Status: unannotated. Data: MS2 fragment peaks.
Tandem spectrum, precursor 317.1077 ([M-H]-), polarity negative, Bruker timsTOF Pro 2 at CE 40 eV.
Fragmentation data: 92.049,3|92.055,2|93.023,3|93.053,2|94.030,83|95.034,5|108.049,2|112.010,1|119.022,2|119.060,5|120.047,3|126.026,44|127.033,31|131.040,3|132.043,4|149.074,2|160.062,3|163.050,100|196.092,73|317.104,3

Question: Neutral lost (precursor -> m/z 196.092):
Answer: C6H3NO2
Question: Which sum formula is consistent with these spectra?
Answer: C15H18N4O2S
Question: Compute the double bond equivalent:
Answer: 9
Question: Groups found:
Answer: amide, phenol, aniline nitrogen, pyridine, piperazine, thiazole
Question: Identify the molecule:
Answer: 3-[4-(4,5-dimethyl-1,3-thiazol-2-yl)piperazine-1-carbonyl]pyridin-2-ol
Question: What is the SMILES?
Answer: Cc1nc(N2CCN(C(=O)c3cccnc3O)CC2)sc1C
